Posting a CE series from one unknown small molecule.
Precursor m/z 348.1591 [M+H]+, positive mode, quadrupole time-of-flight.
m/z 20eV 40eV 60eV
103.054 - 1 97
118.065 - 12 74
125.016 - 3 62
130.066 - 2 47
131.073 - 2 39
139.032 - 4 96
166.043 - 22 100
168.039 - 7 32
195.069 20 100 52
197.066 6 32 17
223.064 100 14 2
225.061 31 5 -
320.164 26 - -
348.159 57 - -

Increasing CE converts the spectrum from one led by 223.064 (C11H12ClN2O+) to one led by 166.043 (C9H9ClN+).
Q: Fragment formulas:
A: 320.164 C16H23ClN5+, 223.064 C11H12ClN2O+, 195.069 C10H12ClN2+, 166.043 C9H9ClN+, 131.073 C9H9N+, 130.066 C9H8N+, 125.016 C7H6Cl+, 118.065 C8H8N+
Q: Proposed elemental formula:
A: C17H22ClN5O
Q: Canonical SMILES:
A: n1nc(C)n(CCC)c1CN1CCNC(=O)C1c1ccccc1Cl
Q: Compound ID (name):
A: 3-(2-chlorophenyl)-4-[(5-methyl-4-propyl-4H-1,2,4-triazol-3-yl)methyl]piperazin-2-one
